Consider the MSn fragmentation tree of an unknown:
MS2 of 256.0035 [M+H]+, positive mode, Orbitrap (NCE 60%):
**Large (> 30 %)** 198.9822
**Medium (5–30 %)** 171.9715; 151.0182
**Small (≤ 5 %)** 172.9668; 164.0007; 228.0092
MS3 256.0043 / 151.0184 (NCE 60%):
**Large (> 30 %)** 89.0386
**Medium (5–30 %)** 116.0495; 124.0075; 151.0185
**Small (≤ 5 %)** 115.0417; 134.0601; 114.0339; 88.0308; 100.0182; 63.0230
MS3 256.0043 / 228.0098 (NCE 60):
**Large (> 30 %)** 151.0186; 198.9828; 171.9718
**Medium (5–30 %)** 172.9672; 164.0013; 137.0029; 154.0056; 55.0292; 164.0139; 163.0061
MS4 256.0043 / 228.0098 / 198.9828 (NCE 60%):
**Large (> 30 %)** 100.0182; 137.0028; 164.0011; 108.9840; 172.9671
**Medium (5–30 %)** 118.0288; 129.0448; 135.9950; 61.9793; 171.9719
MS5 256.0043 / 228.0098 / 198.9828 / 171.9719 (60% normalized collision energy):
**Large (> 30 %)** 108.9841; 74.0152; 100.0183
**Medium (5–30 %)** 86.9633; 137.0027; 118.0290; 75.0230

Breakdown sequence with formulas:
C10H8Cl2N3O+, minus C2H2ClN2O gives C8H6ClN+
C10H8Cl2N3O+, minus CO gives C9H8Cl2N3+, minus CH3N gives C8H5Cl2N2+, minus CHN gives C7H4Cl2N+
Proposed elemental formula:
C10H7Cl2N3O
What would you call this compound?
anagrelide
Write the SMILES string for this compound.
O=C1CN2Cc3c(ccc(Cl)c3Cl)NC2=N1
